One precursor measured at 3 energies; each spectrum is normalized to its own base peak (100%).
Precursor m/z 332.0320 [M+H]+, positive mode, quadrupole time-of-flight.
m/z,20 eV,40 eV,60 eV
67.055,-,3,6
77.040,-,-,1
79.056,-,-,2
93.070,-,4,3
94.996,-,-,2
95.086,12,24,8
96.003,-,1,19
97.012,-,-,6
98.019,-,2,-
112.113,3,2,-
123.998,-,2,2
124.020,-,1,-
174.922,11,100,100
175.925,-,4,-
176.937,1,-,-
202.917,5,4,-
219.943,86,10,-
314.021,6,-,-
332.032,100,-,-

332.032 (C13H19BrNO2S+) rules the low-energy spectrum, and 174.922 (C5H4BrS+) rules the high-energy one.
Can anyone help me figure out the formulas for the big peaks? 219.943 C6H7BrNOS+; 174.922 C5H4BrS+; 96.003 C5H4S+; 95.086 C7H11+
Give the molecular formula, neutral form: C13H18BrNO2S
2D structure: O=C(Cc1cscc1Br)NC1CCC(CO)CC1
